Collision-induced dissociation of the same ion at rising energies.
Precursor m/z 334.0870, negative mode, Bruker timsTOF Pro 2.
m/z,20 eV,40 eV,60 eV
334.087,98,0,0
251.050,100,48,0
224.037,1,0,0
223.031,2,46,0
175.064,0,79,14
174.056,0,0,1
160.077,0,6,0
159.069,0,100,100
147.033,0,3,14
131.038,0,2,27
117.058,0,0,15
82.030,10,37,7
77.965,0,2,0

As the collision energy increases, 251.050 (C11H11N2O3S-) gives way to 159.069 (C10H9NO-) as the dominant ion.
Question: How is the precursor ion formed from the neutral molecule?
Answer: [M-H]-
Question: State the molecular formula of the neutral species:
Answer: C15H17N3O4S
Question: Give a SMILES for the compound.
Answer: c1c(S(=O)(=O)NCc2ncc(C)o2)ccc2c1CCCC(=O)N2
